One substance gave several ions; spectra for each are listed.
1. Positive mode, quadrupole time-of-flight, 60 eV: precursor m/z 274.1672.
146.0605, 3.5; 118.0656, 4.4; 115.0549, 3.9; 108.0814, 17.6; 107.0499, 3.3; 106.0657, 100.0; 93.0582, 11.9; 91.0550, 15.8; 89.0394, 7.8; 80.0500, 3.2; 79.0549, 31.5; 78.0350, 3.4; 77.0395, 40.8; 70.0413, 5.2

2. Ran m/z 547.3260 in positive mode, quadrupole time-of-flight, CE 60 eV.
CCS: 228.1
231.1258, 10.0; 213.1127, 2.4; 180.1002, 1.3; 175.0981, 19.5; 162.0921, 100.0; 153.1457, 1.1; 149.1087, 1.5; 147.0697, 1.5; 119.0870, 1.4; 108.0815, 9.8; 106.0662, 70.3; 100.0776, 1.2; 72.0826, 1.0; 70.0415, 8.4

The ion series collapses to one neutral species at 273.1599 from 274.1672 as [M+H]+; 273.1594 from 547.3260 as [2M+H]+.
Formula: C14H19N5O
Fragments: from the [M+H]+ precursor, 108.0814 C7H10N+, 106.0657 C7H8N+, 91.0550 C7H7+, 79.0549 C6H7+, 77.0395 C6H5+
Smiles: CC(N)C(C)C(=O)Nc1cccc(Cn2cncn2)c1
Name: 3-amino-2-methyl-N-{3-[(1H-1,2,4-triazol-1-yl)methyl]phenyl}butanamide
